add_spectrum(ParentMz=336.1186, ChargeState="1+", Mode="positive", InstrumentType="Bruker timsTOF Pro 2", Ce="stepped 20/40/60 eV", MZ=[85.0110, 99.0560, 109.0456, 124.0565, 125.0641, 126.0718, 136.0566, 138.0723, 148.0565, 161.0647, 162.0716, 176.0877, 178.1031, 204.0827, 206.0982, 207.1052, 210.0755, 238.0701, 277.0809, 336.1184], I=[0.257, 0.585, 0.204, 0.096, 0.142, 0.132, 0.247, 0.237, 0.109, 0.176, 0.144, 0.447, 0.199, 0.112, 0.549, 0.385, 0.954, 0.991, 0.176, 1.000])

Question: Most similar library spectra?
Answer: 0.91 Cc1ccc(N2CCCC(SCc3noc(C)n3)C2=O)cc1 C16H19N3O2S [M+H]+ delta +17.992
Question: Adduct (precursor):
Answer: [M+H]+
Question: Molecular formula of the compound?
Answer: C16H18FN3O2S
Question: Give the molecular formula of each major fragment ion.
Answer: 238.0701 C12H13FNOS+, 210.0755 C11H13FNS+, 99.0560 C4H7N2O+
Question: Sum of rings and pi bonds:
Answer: 9
Question: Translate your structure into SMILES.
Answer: c1(C)cc(F)ccc1N1CCCC(SCc2noc(C)n2)C1=O
